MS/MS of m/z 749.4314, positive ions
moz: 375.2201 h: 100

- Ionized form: [2M+H]+
- What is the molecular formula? C20H27FN4O2
- MS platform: Bruker timsTOF Pro 2
- Energy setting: 20 eV
- CCS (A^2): 273.4
